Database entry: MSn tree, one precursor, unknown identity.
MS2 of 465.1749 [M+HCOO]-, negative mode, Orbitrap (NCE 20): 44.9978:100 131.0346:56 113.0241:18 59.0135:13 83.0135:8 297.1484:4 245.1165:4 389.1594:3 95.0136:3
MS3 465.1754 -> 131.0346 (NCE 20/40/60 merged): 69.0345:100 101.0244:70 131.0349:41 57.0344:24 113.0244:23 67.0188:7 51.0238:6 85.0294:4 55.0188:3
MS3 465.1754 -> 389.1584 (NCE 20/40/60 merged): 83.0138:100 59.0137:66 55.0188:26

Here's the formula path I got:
C23H29O10- -(C18H22O6)-> C5H7O4-
C23H29O10- -(C2H4O3)-> C21H25O7-
1. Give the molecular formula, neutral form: C22H28O8
2. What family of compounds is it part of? Prenol lipids
3. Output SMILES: C=C1C(=O)OC2C=C(C)C(OC(C)=O)CC=C(C)CC(OC(=O)C(=CCO)CO)C12
4. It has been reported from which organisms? Schkuhria pinnata, Eupatorium cannabinum, Eupatorium glehnii and 8 more
